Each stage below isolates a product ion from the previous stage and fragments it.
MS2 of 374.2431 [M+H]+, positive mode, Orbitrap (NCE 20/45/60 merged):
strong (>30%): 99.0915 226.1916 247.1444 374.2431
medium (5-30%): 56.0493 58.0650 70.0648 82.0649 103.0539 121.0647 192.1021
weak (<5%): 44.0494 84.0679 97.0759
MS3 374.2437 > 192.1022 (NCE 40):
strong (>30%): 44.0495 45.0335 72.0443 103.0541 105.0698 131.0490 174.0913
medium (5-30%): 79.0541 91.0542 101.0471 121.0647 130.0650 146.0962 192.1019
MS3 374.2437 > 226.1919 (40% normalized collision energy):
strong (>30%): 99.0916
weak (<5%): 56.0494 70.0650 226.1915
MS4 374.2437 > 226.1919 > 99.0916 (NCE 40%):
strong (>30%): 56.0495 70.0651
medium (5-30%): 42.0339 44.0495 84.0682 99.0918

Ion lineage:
C21H32N3O3+ -(C10H18N2O)-> C11H14NO2+
C21H32N3O3+ -(C9H8O2)-> C12H24N3O+ -(C7H13NO)-> C5H11N2+
What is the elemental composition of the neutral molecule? C21H31N3O3
Structure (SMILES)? O=C(CN1CCN(C(=O)C(O)Cc2ccccc2)CC1)N1CCCCCC1
